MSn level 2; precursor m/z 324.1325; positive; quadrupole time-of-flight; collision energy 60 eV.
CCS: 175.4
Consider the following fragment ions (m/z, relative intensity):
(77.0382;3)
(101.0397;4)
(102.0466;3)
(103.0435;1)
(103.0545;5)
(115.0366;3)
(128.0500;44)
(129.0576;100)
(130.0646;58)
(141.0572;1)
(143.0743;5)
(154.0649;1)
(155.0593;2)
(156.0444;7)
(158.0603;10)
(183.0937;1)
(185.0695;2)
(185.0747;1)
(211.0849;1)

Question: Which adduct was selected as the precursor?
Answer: [M+H]+
Question: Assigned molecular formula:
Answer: C16H16F3N3O
Question: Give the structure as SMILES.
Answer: c12cccnc1ccc(C(=O)N1CC(N)CCC1C(F)(F)F)c2
